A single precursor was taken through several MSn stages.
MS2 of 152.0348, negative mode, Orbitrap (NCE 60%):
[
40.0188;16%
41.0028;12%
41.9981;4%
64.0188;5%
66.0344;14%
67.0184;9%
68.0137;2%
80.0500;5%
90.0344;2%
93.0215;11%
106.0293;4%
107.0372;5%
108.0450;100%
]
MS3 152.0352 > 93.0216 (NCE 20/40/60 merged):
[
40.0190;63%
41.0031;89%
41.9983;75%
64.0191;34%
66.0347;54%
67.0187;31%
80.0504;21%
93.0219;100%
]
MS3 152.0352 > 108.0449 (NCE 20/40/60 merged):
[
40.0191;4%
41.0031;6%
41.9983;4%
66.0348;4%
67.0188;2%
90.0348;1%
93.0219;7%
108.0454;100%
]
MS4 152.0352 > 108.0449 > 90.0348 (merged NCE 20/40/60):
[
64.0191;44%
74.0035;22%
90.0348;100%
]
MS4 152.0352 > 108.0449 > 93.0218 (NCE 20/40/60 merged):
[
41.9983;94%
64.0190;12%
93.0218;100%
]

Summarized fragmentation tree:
C7H6NO3- -(C2H3O2)-> C5H3NO-
C7H6NO3- -(CO2)-> C6H6NO- -(H2O)-> C6H4N-
C7H6NO3- -(CO2)-> C6H6NO- -(CH3)-> C5H3NO-
{"adduct": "[M-H]-", "formula": "C7H7NO3", "smiles": "O=c1[nH]ccc(C)c1C(=O)O"}
